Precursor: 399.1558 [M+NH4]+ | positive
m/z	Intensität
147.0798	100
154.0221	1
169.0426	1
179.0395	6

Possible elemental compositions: C19H21F2NO3S (+2.5 ppm), C10H20F4N5O4P (+8.1 ppm), C13H26F3NO4S2 (-9.3 ppm); 117 CHNOPSFCl formulas within 10 ppm
Formula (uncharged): C19H21F2NO3S
Degrees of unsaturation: 9
Name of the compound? N-[(2,6-difluorophenyl)methyl]-2-(2,3-dihydro-1-benzofuran-5-yl)-N-ethylethane-1-sulfonamide
Candidate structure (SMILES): CCN(Cc1c(F)cccc1F)S(=O)(=O)CCc1ccc2c(c1)CCO2
Instrument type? Bruker timsTOF Pro 2
Collision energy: stepped 20/40/60 eV
Collision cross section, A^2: 266.8
